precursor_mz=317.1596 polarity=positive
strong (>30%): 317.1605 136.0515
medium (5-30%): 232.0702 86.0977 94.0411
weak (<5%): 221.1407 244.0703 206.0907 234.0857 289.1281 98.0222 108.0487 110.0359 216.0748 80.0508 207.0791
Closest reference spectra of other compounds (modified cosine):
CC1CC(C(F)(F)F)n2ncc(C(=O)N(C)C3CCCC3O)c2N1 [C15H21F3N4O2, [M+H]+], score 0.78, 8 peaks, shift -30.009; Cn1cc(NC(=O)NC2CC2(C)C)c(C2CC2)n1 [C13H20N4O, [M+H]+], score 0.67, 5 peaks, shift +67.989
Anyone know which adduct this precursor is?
[M+H]+
Neutral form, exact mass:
316.1511
Formula:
C14H19F3N4O
Can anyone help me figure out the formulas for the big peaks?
244.0703 C10H9F3N3O+; 232.0702 C9H9F3N3O+; 221.1407 C11H17N4O+; 136.0515 C6H6N3O+; 86.0977 C5H12N+
Fragment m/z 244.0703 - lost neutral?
C4H11N
Which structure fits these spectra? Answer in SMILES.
CCN(C(=O)c1cnn2c1NC(C)CC2C(F)(F)F)C1CC1
Which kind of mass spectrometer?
Bruker timsTOF Pro 2
CE:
stepped 20/40/60 eV
